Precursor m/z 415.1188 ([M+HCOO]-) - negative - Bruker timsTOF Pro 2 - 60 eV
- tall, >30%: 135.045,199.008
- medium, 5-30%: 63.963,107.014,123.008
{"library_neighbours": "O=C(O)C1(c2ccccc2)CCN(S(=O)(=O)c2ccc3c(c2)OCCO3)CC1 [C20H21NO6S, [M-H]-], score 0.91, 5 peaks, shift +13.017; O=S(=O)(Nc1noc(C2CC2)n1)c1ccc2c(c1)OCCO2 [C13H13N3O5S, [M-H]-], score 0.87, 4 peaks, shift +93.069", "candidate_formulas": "C22H20F2OS (+0.8 ppm), C16H22N2O6S (+2.0 ppm), C14H27O7PS (-2.5 ppm), C11H23ClN6O4S (+4.3 ppm), C25H16F2O (+9.9 ppm); 120 CHNOPSFCl formulas within 10 ppm", "formula": "C16H22N2O6S", "smiles": "CC(C)NC(=O)CNC(=O)CCS(=O)(=O)c1ccc2c(c1)OCCO2"}
